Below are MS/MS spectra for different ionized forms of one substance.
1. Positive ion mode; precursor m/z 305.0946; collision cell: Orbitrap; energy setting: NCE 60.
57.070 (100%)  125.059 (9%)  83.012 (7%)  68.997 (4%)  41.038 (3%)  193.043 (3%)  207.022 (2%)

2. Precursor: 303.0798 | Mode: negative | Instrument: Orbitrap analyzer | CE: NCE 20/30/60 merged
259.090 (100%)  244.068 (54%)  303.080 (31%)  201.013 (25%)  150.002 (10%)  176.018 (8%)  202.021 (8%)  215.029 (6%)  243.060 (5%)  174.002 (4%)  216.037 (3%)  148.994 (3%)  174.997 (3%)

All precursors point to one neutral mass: 304.0873 from 305.0946 as [M+H]+, 304.0871 from 303.0798 as [M-H]-.
Which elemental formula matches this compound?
C15H16N2O3S
Major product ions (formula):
from the [M+H]+ precursor, 57.070 C4H9+; 41.038 C3H5+
Can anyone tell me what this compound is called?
3-butyl-2-hydroxy-8-methoxy-4H-pyrimido[2,1-b][1,3]benzothiazol-4-one
Structure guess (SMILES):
CCCCc1c(O)nc2sc3cc(OC)ccc3n2c1=O
